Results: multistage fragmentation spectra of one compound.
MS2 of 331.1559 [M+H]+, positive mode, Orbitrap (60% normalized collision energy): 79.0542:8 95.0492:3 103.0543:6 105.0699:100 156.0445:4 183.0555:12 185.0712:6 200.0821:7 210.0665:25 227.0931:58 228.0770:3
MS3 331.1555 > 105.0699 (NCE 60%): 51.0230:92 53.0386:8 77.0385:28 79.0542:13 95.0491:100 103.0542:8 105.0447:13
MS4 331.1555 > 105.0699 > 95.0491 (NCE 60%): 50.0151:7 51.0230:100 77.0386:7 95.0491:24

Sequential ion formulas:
C20H19N4O+ -(C12H10N4O)-> C8H9+
Proposed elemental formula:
C20H18N4O
Which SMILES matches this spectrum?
CC(Nc1ncnc2[nH]c(-c3ccc(O)cc3)cc12)c1ccccc1
